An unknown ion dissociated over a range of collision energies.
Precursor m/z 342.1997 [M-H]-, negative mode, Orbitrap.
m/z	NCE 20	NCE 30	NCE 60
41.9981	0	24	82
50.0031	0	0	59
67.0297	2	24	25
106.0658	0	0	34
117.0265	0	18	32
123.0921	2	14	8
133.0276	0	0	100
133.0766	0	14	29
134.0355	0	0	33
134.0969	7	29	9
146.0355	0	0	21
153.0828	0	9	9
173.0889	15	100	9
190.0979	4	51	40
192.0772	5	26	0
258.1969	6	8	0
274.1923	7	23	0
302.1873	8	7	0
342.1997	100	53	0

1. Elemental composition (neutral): C17H27F2N3O2
2. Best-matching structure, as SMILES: CC(C)Cn1ncc(C(=O)NCC2(O)CCCCCC2)c1C(F)F
